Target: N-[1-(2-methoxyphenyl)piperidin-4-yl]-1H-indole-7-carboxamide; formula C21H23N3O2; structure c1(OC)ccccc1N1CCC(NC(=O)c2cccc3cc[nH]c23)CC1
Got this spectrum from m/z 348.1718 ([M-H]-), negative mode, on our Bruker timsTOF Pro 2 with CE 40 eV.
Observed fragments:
Abundant, >30%: 116.0504, 159.0573, 185.0725, 348.1724
Less abundant, 5-30%: 107.0374, 120.0457, 134.0628, 141.0462, 173.0728, 264.0914, 277.0967, 316.1413
Low abundance, <5%: 108.0466, 115.0430, 118.0296, 160.0763, 170.0611, 197.0699, 199.0857, 213.1056
